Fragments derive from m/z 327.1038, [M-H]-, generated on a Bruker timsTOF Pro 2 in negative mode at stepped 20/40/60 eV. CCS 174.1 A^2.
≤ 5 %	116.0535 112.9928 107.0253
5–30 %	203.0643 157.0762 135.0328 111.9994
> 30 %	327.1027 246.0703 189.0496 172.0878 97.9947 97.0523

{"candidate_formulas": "C16H22Cl2N2O (+0.5 ppm), C15H16N6OS (+1.4 ppm), C13H18FN4O3P (+3.1 ppm), C12H20N6OS2 (-8.9 ppm), C12H26ClN2O2PS (-9.3 ppm); 65 CHNOPSFCl formulas within 10 ppm", "formula": "C15H16N6OS", "fragments": "246.0703 C12H12N3OS-; 203.0643 C11H11N2S-; 189.0496 C10H9N2S-; 97.9947 C3H2N2S-; 97.0523 C3H5N4-", "rdbe": "11", "groups": "amide, thioether, benzene ring, imidazole", "smiles": "N(Cc1c[nH]nn1)C(=O)CSc1nccn1-c1ccccc1C"}
